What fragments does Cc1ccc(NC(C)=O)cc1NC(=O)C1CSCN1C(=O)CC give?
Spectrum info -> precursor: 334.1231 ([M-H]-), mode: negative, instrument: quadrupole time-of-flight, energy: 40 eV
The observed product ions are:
large: 232.109 [C12H14N3O2-]	163.088 [C9H11N2O-]
medium: 201.067 [C11H9N2O2-]	189.067 [C10H9N2O2-]	121.077 [C7H9N2-]	98.062 [C5H8NO-]	84.977 [C3HOS-]
small: 244.108 [C13H14N3O2-]	219.113 [C12H15N2O2-]	186.042 [C10H6N2O2-]	157.077 [C10H9N2-]	112.040 [C5H6NO2-]
